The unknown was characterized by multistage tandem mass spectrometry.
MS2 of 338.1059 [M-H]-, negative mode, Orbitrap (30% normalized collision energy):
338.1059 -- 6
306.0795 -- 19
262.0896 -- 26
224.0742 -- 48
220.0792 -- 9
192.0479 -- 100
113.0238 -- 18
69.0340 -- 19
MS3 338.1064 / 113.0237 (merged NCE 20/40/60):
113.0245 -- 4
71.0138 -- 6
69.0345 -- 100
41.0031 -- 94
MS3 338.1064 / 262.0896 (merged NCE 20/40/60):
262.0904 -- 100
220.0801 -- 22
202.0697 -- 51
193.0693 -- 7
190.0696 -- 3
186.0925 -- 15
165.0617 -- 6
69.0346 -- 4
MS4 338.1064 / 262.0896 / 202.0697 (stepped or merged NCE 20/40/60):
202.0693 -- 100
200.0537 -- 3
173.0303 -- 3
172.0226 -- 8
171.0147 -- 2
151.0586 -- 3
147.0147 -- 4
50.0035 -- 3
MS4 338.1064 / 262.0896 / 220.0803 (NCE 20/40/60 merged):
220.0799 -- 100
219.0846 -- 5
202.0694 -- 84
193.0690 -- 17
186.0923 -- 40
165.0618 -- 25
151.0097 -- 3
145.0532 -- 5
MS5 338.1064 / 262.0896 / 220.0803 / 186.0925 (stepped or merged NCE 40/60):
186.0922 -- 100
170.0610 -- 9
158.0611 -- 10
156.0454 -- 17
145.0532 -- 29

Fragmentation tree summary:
C16H20NO5S-, minus C11H15NO2S gives C5H5O3-
C16H20NO5S-, minus C2H4O3 gives C14H16NO2S-, minus C2H4O2 gives C12H12NS-
C16H20NO5S-, minus C2H4O3 gives C14H16NO2S-, minus C2H2O gives C12H14NOS-, minus H2S gives C12H12NO-
Formula: C16H21NO5S
Smiles: COC(=O)c1c(NC(=O)CCCC(=O)O)sc2c1CCCCC2
